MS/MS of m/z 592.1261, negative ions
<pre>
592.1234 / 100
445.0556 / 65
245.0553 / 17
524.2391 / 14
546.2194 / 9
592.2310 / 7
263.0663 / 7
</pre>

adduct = [M-H]-
formula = C34H27NO5S2
groups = amide, sulfone, ketone, methoxy, benzene ring, thiophene
smiles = COc1ccc(C(=O)c2ccccc2-c2ccc3c(c2)S(=O)(=O)Cc2cc(C(=O)NCc4ccc(C)cc4)sc2-3)cc1
instrument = Orbitrap ID-X
collision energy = NCE 20
